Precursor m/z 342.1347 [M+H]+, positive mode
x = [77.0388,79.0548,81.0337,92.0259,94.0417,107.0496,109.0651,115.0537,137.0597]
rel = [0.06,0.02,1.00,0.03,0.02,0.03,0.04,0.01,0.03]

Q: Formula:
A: C19H19NO5
Q: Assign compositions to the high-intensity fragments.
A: 137.0597 C8H9O2+; 109.0651 C7H9O+; 92.0259 C6H4O+; 81.0337 C5H5O+; 77.0388 C6H5+
Q: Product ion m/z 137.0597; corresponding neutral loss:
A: C11H11NO3
Q: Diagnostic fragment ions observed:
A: 77.0388 = phenyl
Q: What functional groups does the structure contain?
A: amide; methoxy; benzene ring; furan
Q: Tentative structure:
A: o1cccc1CN(Cc1ccco1)C(=O)COc1ccc(OC)cc1
Q: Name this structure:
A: N,N-bis[(furan-2-yl)methyl]-2-(4-methoxyphenoxy)acetamide
Q: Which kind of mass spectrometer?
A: Bruker timsTOF Pro 2
Q: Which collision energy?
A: 60 eV
Q: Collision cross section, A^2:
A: 182.2
